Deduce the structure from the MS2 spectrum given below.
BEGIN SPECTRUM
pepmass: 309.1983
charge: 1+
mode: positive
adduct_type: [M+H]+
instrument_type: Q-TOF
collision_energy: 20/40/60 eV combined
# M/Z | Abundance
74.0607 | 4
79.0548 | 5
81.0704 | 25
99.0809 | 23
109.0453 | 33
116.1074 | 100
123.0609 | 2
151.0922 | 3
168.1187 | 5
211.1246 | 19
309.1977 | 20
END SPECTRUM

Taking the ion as [M+H]+, the neutral mass is 309.1983 - 1.0073 = 308.1910 Da.
Candidates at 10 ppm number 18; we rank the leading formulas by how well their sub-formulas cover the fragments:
C17H25FN2O2 +3.3 ppm, 98%
C10H22F2N8O +8.3 ppm, 81%
C12H28N4O3S +9.1 ppm, 76%
C17H28N2OS -3.9 ppm, 70%
C20H24N2O +7.0 ppm, 70%
Best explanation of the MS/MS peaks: C17H25FN2O2 (+3.3 ppm, RDBE 6).
The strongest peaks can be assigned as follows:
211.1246 C11H16FN2O+, loss of C6H10O
168.1187 C10H15FN+, loss of C7H11NO2
151.0922 C10H12F+, loss of C7H14N2O2
116.1074 C6H14NO+, loss of C11H12FNO
109.0453 C7H6F+, loss of C10H20N2O2; fluorobenzyl
99.0809 C6H11O+, loss of C11H15FN2O
81.0704 C6H9+, loss of C11H17FN2O2
74.0607 C3H8NO+, loss of C14H18FNO
Rough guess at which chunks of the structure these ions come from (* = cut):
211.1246 *NC(=O)NCC(C)(C)c1cccc(F)c1
168.1187 *NCC(C)(C)c1cccc(F)c1
151.0922 *CC(C)(C)c1cccc(F)c1
116.1074 *NC1CCOC(C)C1
Result: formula C17H25FN2O2, SMILES c1ccc(C(C)(C)CNC(=O)NC2CCOC(C)C2)cc1F
